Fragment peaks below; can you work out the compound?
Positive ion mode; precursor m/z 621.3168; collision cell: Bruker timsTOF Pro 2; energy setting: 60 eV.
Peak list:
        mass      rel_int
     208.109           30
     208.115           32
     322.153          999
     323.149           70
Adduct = [2M+Na]+
Precursor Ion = C34H42N6NaO4+
Fragments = 322.153 C17H21N3NaO2+
Formula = C17H21N3O2
Smiles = COc1ccc(C2CCCN2C(=O)Cn2cc(C)cn2)cc1
Name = 1-[2-(4-methoxyphenyl)pyrrolidin-1-yl]-2-(4-methyl-1H-pyrazol-1-yl)ethan-1-one
